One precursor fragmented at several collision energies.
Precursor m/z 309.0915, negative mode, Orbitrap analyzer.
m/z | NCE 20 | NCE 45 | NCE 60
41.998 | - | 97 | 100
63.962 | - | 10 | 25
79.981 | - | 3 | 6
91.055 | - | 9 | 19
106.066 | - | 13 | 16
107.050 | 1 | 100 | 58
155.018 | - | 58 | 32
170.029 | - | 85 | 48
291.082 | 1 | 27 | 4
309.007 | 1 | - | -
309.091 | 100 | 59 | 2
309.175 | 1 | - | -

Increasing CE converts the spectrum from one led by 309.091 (C14H17N2O4S-) to one led by 41.998 (CNO-).
Precursor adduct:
[M-H]-
Major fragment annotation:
291.082 C14H15N2O3S-, 170.029 C7H8NO2S-, 155.018 C7H7O2S-, 106.066 C7H8N-, 91.055 C7H7-, 63.962 O2S-, 41.998 CNO-
Identify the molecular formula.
C14H18N2O4S
Q: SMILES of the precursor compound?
Cc1ccccc1S(=O)(=O)NC(=O)C1CCN(C)C(=O)C1
